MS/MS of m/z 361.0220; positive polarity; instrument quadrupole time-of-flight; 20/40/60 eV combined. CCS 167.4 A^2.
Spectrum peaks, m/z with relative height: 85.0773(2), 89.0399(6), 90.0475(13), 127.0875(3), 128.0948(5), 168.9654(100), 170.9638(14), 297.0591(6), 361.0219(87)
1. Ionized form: [M+H]+
2. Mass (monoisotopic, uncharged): 360.0143
3. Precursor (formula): C13H18BrN2O3S+
4. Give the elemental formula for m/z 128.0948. C6H12N2O+
5. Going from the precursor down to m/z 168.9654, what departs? C6H12N2O3S
6. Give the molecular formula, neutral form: C13H17BrN2O3S
7. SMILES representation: NC1CCN(C(=O)CS(=O)(=O)Cc2cccc(Br)c2)C1
